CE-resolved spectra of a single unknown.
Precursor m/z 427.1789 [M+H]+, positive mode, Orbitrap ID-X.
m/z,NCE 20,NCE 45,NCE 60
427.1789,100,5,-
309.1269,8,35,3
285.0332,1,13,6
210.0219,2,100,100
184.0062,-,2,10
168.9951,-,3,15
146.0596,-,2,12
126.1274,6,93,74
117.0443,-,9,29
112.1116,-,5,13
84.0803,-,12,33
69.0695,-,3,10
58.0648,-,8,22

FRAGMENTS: 126.1274 C8H16N+, 117.0443 C7H5N2+, 112.1116 C7H14N+, 84.0803 C5H10N+, 69.0695 C5H9+, 58.0648 C3H8N+
FORMULA: C22H26N4O3S
NAME: N-[2-(4-METHYLPIPERIDIN-1-YL)ETHYL]-2-(3-PHENYL-1,2,4-OXADIAZOL-5-YL)BENZENE-1-SULFONAMIDE
SMILES: CC1CCN(CCNS(=O)(=O)c2ccccc2-c2nc(-c3ccccc3)no2)CC1
